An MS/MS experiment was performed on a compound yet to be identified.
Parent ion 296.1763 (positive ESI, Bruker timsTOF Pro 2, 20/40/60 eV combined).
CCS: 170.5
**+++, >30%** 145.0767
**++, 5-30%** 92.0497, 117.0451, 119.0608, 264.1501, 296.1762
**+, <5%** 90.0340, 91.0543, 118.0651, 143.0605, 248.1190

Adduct [M+H]+ -> M = 296.1763 - 1.0073 = 295.1690 Da
There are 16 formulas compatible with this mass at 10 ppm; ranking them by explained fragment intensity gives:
C18H21N3O +1.9 ppm, 99%
C11H18FN9 +7.1 ppm, 84%
C15H22FN3O2 -2.0 ppm, 83%
C15H25N3OS -9.5 ppm, 83%
Only C18H21N3O explains m/z 264.1501, assigning it to C17H18N3+; C11H18FN9 does not.
Since C18H21N3O explains more fragment intensity than any rival, it was chosen (+1.9 ppm, RDBE 10).
The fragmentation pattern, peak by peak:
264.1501 C17H18N3+, loss of methanol (CH4O)
145.0767 C9H9N2+, loss of C9H13NO
119.0608 C7H7N2+, loss of C11H15NO
117.0451 C7H5N2+, loss of C11H17NO
92.0497 C6H6N+, loss of C12H16N2O
Identity: 3-(1-methoxyethyl)-N-({5-methylimidazo[1,2-a]pyridin-2-yl}methyl)aniline, C18H21N3O, structure COC(C)c1cccc(NCc2cn3c(C)cccc3n2)c1.
